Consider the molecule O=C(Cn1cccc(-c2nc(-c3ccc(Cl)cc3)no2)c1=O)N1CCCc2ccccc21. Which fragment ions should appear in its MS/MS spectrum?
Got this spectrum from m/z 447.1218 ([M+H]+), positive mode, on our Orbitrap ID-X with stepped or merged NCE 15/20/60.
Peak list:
447.121 : 47 [C24H20ClN4O3+]
314.033 : 1000 [C15H9ClN3O3+]
313.118 : 26
180.029 : 105
179.001 : 293 [C8H4ClN2O+]
165.021 : 323
151.006 : 37 [C7H4ClN2+]
140.034 : 38
136.039 : 40 [C7H6NO2+]
118.065 : 67 [C8H8N+]
107.012 : 55
106.028 : 70 [C6H4NO+]
